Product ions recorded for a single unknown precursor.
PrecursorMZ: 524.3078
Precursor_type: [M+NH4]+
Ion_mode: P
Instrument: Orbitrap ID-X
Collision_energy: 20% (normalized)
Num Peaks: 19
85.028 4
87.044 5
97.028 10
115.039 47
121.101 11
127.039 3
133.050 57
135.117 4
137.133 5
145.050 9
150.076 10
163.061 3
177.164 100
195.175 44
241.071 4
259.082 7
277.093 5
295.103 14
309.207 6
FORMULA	C24H42O11
SMILES	CC(O)C=CC1C(C)CC(OC2OC(COC3OCC(O)(CO)C3O)C(O)C(O)C2O)CC1(C)C
